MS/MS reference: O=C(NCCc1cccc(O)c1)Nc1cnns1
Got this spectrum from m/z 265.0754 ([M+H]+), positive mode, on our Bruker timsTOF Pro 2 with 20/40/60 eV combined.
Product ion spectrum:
77.039 : 33
91.055 : 29
102.012 : 1000
103.055 : 31
121.065 : 175
127.992 : 108
138.092 : 95
265.076 : 122
